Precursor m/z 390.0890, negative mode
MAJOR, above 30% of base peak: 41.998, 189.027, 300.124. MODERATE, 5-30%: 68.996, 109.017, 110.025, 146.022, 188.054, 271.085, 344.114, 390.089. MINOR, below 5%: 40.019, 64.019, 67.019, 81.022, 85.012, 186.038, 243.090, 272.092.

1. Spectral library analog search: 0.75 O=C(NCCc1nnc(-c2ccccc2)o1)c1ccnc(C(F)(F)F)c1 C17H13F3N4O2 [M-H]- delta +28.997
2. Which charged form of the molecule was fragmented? [M-H]-
3. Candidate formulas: C19H16F3N3OS (-0.9 ppm), C16H23ClNO6P (+2.9 ppm), C11H23FN3O7PS (-4.0 ppm), C19H22ClN3S2 (+4.9 ppm); 79 CHNOPSFCl formulas within 5 ppm
4. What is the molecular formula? C19H16F3N3OS
5. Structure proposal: Cc1sc(CCNC(=O)c2ccc(C(F)(F)F)nc2)nc1-c1ccccc1
6. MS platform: Orbitrap ID-X, MSn scans merged into one pseudo-MS2
7. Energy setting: merged NCE 20/30/40/60
